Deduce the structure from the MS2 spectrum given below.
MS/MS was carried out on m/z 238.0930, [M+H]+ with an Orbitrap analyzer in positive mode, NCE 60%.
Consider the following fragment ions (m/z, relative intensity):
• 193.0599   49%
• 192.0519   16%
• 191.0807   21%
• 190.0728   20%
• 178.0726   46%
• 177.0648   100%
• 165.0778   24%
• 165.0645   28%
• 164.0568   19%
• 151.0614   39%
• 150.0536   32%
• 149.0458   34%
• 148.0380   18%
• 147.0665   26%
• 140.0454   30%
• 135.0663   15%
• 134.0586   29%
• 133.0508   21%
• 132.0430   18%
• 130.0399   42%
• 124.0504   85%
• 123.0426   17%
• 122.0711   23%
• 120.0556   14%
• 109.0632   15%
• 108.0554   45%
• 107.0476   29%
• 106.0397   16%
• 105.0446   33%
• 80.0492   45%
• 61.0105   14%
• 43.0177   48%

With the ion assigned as [M+H]+, the free molecule has mass 238.0930 - 1.0073 = 237.0857.
4 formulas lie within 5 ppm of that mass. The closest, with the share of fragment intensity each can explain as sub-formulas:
C9H19NO2S2 0.0 ppm, 19%
C7H13F2N5S -1.1 ppm, 23%
C9H11N5O3 -2.0 ppm, 99%
C8H15NO7 +3.7 ppm, 5%
m/z 43.0177 fits C2H3O+ from C9H11N5O3 but has no sub-formula in C7H13F2N5S.
C9H11N5O3 was retained as the molecular formula: -2.0 ppm, RDBE 7, best fragment agreement.
Subformula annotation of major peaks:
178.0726 C7H8N5O+, loss of C2H4O2
165.0645 C6H7N5O+, loss of C3H5O2
151.0614 C6H7N4O+, loss of C3H5NO2
150.0536 C6H6N4O+, loss of C3H6NO2
149.0458 C6H5N4O+, loss of C3H7NO2
134.0586 C6H6N4+, loss of C3H6NO3
43.0177 C2H3O+, loss of C7H9N5O2
The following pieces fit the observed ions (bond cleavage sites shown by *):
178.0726 *C(*)c1cnc2[nH]c(N)nc(=O)c2n1
149.0458 *c1cnc2[nH]c(*)nc(=O)c2n1
Compound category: Pterins and derivatives
Verdict: CC(O)C(O)c1cnc2[nH]c(N)nc(=O)c2n1 (formula C9H11N5O3).
